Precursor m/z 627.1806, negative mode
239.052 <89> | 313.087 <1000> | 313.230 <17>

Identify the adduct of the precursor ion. [2M-H]-
Anyone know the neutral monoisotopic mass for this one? 314.0936
Composition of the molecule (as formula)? C13H18N2O5S
For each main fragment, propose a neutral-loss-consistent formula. 313.087 C13H17N2O5S-
What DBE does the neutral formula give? 6
Instrument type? Bruker timsTOF Pro 2
Collision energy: 40 eV
CCS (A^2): 235.1
